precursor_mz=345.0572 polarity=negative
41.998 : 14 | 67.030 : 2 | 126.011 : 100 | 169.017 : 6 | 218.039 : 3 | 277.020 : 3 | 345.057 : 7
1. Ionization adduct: [M-H]-
2. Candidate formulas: C12H13F2N4O4P (+0.7 ppm), C8H19ClN6O3S2 (-1.1 ppm), C12H20ClFO6S (-2.4 ppm), C16H15ClN4OS (-3.0 ppm); 59 CHNOPSFCl formulas within 5 ppm
3. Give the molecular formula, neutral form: C16H15ClN4OS
4. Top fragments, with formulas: 41.998 CNO-
5. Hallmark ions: 41.998 = cyanate
6. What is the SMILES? c1cscc1C(CNC(=O)Nc1ccccc1Cl)n1cccn1
7. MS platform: Orbitrap ID-X
8. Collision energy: NCE 15%
